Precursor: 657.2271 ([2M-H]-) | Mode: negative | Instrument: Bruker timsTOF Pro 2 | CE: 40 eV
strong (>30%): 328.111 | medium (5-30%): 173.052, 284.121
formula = C17H16FN3O3
fragments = 284.121 C16H15FN3O-
smiles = CC1CN(C(=O)c2ccc(-c3cncnc3)cc2F)CC1C(=O)O
